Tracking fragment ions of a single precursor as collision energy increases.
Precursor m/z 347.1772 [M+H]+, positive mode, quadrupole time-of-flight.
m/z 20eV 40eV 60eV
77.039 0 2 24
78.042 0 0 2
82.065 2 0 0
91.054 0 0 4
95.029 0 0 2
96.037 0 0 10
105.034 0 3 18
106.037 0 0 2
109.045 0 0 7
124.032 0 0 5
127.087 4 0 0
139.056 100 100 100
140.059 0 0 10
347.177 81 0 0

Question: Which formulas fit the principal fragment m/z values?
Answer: 139.056 C8H8FO+, 105.034 C7H5O+, 96.037 C6H5F+, 77.039 C6H5+
Question: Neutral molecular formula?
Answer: C19H23FN2O3
Question: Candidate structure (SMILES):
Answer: COc1ccc(CN2CCC(NC(=O)c3ccc(C)o3)CC2)cc1F
